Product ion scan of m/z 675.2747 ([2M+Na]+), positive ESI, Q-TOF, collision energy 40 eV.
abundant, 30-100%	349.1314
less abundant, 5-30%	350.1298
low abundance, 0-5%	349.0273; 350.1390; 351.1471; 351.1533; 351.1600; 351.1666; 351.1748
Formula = C19H19FN2O2
